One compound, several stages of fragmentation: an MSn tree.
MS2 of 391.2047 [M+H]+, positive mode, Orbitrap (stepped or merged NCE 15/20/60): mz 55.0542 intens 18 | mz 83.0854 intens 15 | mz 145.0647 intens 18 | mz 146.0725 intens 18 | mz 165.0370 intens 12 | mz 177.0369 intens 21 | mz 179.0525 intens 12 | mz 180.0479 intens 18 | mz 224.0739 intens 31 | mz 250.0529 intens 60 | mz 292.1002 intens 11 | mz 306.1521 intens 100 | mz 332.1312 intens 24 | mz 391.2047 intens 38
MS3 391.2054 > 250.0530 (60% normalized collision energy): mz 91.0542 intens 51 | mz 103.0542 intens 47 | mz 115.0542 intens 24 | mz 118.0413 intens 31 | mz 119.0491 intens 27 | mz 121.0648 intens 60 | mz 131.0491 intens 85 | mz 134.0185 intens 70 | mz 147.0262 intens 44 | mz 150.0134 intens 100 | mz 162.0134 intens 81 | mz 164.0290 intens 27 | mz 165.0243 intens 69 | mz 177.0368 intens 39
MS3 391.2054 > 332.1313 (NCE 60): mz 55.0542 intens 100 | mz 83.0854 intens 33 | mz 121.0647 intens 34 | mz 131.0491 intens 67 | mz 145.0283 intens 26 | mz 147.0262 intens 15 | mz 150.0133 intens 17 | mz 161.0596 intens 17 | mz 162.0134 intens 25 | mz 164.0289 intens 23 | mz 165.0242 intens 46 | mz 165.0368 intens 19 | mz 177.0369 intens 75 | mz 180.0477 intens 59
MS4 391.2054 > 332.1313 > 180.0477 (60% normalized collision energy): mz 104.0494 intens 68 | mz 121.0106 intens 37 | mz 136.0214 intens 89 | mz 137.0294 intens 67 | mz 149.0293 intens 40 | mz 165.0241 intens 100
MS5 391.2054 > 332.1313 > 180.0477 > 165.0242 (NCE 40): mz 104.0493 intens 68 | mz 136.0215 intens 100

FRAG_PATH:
C21H31N2O3S+ -(C9H19N)-> C12H12NO3S+
C21H31N2O3S+ -(C3H9N)-> C18H22NO3S+ -(C9H12O2)-> C9H10NOS+ -(CH3)-> C8H7NOS+
Formula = C21H30N2O3S
Smiles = c1ccc(OC)c(C2C(C(=O)NC(C)C)SCC(=O)N2C2CCCCC2)c1
